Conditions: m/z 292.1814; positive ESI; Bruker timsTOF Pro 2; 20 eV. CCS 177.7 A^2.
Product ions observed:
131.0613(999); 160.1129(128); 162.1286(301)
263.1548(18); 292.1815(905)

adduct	[M+H]+
fragments	162.1286 C11H16N+; 160.1129 C11H14N+; 131.0613 C8H7N2+
formula	C19H21N3
smiles	Cc1ccccc1C1CCN(Cc2ccc3cn[nH]c3c2)C1
